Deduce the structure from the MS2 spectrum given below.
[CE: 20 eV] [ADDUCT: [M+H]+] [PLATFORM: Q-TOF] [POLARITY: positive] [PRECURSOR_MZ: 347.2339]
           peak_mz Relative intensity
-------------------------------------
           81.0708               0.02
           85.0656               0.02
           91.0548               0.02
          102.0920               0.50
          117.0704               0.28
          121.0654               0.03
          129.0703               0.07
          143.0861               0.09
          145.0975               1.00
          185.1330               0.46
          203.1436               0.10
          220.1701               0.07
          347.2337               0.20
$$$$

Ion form [M+H]+; neutral M computed as 347.2339 - 1.0073 = 346.2266.
Within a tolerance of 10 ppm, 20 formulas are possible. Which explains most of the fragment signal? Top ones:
C20H30N2O3 +2.8 ppm, 99%
C14H31N6O2P +5.8 ppm, 62%
C13H27FN8O2 +7.3 ppm, 83%
Of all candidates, C20H30N2O3 explains the product ions best (+2.8 ppm, RDBE 7).
Subformula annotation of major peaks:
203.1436 C14H19O+, loss of C6H12N2O2
185.1330 C14H17+, loss of C6H14N2O3
145.0975 C6H13N2O2+, loss of C14H18O
143.0861 C11H11+, loss of C9H20N2O3
129.0703 C10H9+, loss of C10H22N2O3
117.0704 C9H9+, loss of C11H22N2O3
102.0920 C5H12NO+, loss of C15H19NO2
Top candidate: 1-{[1-(hydroxymethyl)cyclohexyl](phenyl)methyl}-3-(oxan-4-yl)urea, C20H30N2O3, SMILES O=C(NC1CCOCC1)NC(c1ccccc1)C1(CO)CCCCC1
Stereoisomers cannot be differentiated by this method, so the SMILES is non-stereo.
